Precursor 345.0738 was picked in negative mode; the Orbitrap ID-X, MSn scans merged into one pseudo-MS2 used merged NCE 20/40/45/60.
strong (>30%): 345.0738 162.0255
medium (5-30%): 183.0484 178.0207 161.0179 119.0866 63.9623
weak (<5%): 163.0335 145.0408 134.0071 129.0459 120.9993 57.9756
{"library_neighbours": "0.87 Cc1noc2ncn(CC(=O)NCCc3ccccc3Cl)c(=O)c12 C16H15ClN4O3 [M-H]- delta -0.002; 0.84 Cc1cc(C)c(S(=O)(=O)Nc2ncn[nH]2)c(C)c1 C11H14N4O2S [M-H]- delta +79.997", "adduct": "[M-H]-", "neutral_mass": "346.0810", "candidate_formulas": "C17H18N2O2S2 (+0.3 ppm), C13H15FN2O8 (-0.5 ppm), C16H18Cl2F2N2 (-1.3 ppm), C16H20ClFO3S (+1.5 ppm), C10H16ClN8O2P (-3.4 ppm); 55 CHNOPSFCl formulas within 5 ppm", "formula": "C17H18N2O2S2", "fragments": "183.0484 C9H11O2S-, 162.0255 C8H6N2S-, 119.0866 C9H11-", "smiles": "Cc1cc(C)c(S(=O)(=O)Nc2nc3c(C)cccc3s2)c(C)c1", "name": "2,4,6-trimethyl-N-(4-methyl-1,3-benzothiazol-2-yl)benzenesulfonamide"}
